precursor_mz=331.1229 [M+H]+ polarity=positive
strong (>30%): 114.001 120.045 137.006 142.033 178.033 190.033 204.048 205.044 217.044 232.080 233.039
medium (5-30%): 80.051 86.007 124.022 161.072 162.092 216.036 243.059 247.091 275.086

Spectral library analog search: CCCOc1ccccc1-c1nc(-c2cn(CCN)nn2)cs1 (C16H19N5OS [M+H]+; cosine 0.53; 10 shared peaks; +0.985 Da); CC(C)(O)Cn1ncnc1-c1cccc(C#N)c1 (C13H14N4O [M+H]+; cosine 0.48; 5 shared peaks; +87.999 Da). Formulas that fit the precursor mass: C16H18N4O2S (+1.7 ppm), C14H23N2O3PS (-3.3 ppm), C10H23ClN4O4S (+8.4 ppm); 68 CHNOPSFCl formulas within 10 ppm. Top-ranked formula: C16H18N4O2S. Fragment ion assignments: 204.048 C11H10NOS+; 190.033 C10H8NOS+; 178.033 C9H8NOS+; 86.007 C3H4NS+. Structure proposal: CCCOc1ccc(-c2nc(-c3cn(CCO)nn3)cs2)cc1. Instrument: Bruker timsTOF Pro 2. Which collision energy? 40 eV. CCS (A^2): 184.8.
